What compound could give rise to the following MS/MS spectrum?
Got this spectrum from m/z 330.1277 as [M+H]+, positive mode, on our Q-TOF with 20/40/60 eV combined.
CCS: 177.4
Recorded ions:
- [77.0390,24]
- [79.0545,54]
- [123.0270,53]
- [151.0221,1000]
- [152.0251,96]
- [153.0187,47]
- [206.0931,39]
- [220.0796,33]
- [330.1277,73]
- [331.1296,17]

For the [M+H]+ case the neutral comes to 330.1277 - 1.0073 = 329.1204 Da.
Candidates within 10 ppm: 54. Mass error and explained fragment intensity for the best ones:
C15H13F2N7 +1.1 ppm, 92%
C17H19N3O2S +1.9 ppm, 95%
C15H24NO3PS -3.1 ppm, 95%
C16H24ClNO2S -3.7 ppm, 95%
Result: C17H19N3O2S (+1.9 ppm, RDBE 10). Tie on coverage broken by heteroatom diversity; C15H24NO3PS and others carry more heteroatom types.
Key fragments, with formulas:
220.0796 C12H14NOS+, loss of C5H6N2O
206.0931 C10H12N3O2+, loss of C7H8S
151.0221 C8H7OS+, loss of C9H13N3O
123.0270 C7H7S+, loss of C10H13N3O2
Annotated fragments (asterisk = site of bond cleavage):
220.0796 *C1CCCN1C(=O)c1cc2c(s1)CCC2
206.0931 *C(=O)N1CCCC1c1noc(C2CC2)n1
151.0221 *C(=O)c1cc2c(s1)CCC2
123.0270 *c1cc2c(s1)CCC2
Conclusion: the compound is O=C(c1cc2c(s1)CCC2)N1CCCC1c1noc(C2CC2)n1, formula C17H19N3O2S.
